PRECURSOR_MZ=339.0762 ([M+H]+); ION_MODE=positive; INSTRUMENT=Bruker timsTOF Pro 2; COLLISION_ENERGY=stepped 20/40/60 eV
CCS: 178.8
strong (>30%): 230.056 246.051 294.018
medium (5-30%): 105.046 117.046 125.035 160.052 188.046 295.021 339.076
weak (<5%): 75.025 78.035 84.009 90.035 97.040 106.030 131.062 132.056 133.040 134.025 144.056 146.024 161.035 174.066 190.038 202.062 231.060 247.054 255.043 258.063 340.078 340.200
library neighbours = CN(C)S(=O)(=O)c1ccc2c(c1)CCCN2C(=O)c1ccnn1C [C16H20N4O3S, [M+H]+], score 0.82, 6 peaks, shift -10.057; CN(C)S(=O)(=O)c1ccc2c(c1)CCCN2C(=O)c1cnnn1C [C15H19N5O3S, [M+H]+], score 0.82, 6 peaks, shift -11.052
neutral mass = 338.0685
formula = C13H14N4O5S
precursor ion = C13H15N4O5S+
smiles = Cc1nc(Cn2c(=O)oc3cc(S(=O)(=O)N(C)C)ccc32)no1
